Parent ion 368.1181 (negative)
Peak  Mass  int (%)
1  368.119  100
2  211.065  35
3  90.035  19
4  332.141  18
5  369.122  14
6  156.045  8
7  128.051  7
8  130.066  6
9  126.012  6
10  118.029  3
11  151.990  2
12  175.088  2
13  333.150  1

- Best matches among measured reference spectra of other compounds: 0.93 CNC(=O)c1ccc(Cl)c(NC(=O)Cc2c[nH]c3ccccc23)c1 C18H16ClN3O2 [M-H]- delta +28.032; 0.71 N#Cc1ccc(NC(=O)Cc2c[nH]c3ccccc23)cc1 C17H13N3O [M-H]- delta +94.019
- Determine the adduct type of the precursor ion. [M-H]-
- What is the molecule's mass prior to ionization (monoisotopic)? 369.1244
- Formula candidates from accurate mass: C20H20ClN3O2 (+2.6 ppm), C16H24N3O3PS (-6.0 ppm), C15H18ClF2N7 (-7.2 ppm); 92 CHNOPSFCl formulas within 10 ppm
- Elemental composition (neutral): C20H20ClN3O2
- Formula, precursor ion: C20H19ClN3O2-
- Identify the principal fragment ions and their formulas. 332.141 C20H18N3O2-, 211.065 C10H12ClN2O-, 156.045 C10H6NO-, 130.066 C9H8N-, 128.051 C9H6N-, 126.012 C6H5ClN-, 90.035 C6H4N-
- Assigned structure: CC(C)NC(=O)c1ccc(Cl)c(NC(=O)Cc2c[nH]c3ccccc23)c1
- Instrument: Bruker timsTOF Pro 2
- Energy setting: 20/40/60 eV combined
- Collision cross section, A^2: 181.2
